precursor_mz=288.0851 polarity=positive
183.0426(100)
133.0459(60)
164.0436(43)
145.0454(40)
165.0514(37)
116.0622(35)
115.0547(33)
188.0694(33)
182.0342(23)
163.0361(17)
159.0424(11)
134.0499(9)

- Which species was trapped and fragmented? [M+H]+
- Calculate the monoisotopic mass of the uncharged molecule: 287.0769
- Possible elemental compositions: C8H10FN7O4 (0.0 ppm), C13H12F3NO3 (+3.1 ppm), C19H13NS (+3.3 ppm), C8H13N7O3S (-7.8 ppm), C16H17NS2 (-8.4 ppm); 40 CHNOPSFCl formulas within 10 ppm
- Proposed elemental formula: C13H12F3NO3
- Fragmentation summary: 188.0694 C9H9F3N+; 183.0426 C10H6F3+; 182.0342 C10H5F3+; 165.0514 C10H7F2+; 164.0436 C10H6F2+; 159.0424 C8H6F3+; 116.0622 C9H8+; 115.0547 C9H7+
- Structure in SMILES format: CN1C(=O)CC(C(=O)O)C1c1ccc(C(F)(F)F)cc1
- Which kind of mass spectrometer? Bruker timsTOF Pro 2
- Collision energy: 60 eV
